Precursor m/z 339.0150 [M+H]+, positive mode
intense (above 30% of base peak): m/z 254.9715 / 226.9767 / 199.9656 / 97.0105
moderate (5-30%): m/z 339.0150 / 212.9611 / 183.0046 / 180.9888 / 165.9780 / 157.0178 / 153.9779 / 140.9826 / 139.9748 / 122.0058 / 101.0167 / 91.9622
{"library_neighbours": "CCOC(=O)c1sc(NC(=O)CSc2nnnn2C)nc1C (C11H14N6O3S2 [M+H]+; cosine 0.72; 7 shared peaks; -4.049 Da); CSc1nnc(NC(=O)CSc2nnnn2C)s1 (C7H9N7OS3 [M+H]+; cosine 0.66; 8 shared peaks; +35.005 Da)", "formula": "C11H10N6OS3", "smiles": "Cn1nnnc1SCC(=O)Nc1nc(-c2cccs2)cs1", "name": "2-[(1-methyl-1H-tetraazol-5-yl)sulfanyl]-N-[4-(2-thienyl)-1,3-thiazol-2-yl]acetamide", "instrument": "Orbitrap ID-X, MSn scans merged into one pseudo-MS2", "collision_energy": "merged NCE 20/30/40/60"}
